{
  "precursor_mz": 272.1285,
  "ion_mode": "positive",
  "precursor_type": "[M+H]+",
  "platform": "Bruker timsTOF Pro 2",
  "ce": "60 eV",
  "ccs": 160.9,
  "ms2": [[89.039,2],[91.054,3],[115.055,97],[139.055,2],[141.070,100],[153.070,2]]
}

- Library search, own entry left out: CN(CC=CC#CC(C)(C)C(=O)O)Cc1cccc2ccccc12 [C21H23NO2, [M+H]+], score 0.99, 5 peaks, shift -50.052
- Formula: C16H17NO3
- What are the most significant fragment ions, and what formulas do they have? 141.070 C11H9+, 91.054 C7H7+
- Putative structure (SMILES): CC(CNC(=O)Cc1cccc2ccccc12)C(=O)O
